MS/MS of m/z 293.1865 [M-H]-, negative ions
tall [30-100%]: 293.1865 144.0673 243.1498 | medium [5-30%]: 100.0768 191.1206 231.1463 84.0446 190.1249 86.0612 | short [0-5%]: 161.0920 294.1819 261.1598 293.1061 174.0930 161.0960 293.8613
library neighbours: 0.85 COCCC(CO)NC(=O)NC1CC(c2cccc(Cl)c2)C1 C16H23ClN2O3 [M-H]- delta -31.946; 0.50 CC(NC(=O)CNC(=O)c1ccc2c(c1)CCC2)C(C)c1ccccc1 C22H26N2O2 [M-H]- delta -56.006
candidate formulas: C16H26N2O3 (-1.9 ppm), C16H29ClF2 (+4.0 ppm), C14H25F3N2O (+6.4 ppm), C14H31O4P (-7.5 ppm), C12H30N4S2 (+8.8 ppm); 13 CHNOPSFCl formulas within 10 ppm
formula: C16H26N2O3
fragments: 243.1498 C15H19N2O-, 190.1249 C12H16NO-, 144.0673 C6H10NO3-, 100.0768 C5H10NO-, 84.0446 C4H6NO-
name: 1-[1-(2,6-dimethylphenyl)ethyl]-3-(1-hydroxy-4-methoxybutan-2-yl)urea
smiles: COCCC(CO)NC(=O)NC(C)c1c(C)cccc1C
instrument: Bruker timsTOF Pro 2
collision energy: 20 eV
ccs: 172.9
